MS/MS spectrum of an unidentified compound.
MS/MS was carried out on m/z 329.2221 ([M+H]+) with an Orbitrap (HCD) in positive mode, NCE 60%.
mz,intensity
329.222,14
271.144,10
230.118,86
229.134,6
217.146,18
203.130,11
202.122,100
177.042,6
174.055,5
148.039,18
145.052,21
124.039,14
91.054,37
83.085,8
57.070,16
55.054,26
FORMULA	C20H28N2O2
SMILES	CC(C)(C)C1COC(c2cccc(C3=NC(C(C)(C)C)CO3)c2)=N1
